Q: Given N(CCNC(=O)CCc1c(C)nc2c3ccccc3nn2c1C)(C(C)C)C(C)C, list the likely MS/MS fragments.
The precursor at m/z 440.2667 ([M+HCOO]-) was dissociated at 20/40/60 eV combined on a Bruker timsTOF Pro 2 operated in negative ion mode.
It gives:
  394.2615: 100 <C23H32N5O->
  224.1202: 55 <C14H14N3->
  196.0871: 7 <C12H10N3->
Ion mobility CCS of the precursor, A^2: 215.5
